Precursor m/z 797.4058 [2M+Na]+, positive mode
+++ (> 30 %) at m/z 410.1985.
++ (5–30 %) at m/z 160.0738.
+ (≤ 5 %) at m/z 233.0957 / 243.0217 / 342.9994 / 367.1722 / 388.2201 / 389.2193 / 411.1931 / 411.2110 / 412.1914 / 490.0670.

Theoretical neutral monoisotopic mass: 387.2093
Molecular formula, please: C20H29N5OS
Assign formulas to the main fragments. 410.1985 C20H29N5NaOS+, 160.0738 C8H11NNaO+
In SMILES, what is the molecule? Cn1cc(-c2csc(CN3CCC(NC(=O)C4CCCCC4)CC3)n2)cn1
Instrument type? Bruker timsTOF Pro 2
Which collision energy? stepped 20/40/60 eV
CCS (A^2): 277.3
